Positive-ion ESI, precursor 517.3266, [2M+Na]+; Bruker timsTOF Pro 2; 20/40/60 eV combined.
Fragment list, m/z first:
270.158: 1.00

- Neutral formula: C14H21N3O
- Exercise: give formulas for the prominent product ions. 270.158 C14H21N3NaO+
